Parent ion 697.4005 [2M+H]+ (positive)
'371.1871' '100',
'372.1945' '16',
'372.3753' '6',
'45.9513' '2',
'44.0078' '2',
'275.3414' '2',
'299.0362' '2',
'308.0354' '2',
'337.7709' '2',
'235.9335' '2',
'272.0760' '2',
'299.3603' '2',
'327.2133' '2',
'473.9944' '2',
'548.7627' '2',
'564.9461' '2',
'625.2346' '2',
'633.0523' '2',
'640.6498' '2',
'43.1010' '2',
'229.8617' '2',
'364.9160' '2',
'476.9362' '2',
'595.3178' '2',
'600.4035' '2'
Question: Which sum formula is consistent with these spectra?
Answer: C18H25FN4O2
Question: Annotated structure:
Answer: CN(Cc1cccc(F)c1)C(=O)CN1CCC(N2CCNC2=O)CC1
Question: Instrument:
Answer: Bruker timsTOF Pro 2
Question: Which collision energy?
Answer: 20/40/60 eV combined
Question: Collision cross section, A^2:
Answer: 284.1
